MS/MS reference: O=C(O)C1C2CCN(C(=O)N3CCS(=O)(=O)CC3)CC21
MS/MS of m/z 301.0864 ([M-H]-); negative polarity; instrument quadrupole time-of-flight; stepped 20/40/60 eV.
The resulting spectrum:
strong (>30%): 183.0781 [C8H11N2O3-] 301.0876 [C12H17N2O5S-]
medium (5-30%): 78.9865 [CH3O2S-] 140.0716 [C7H10NO2-] 165.1035 [C9H13N2O-] 195.0773 [C9H11N2O3-] 209.0940 [C10H13N2O3-]
Collision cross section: 174.9
